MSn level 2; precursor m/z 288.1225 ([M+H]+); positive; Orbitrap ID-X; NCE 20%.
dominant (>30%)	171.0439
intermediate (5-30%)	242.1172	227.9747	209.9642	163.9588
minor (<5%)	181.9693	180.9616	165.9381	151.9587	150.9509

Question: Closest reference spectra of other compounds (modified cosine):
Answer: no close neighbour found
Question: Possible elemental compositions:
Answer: C16H17NO4 (-1.9 ppm), C7H19FN5O4P (-2.2 ppm), C11H17F4NO3 (+2.7 ppm), C9H17N7O2S (-4.3 ppm), C7H16F3N7S (+4.3 ppm); 14 CHNOPSFCl formulas within 5 ppm
Question: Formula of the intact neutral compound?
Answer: C16H17NO4
Question: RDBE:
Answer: 9
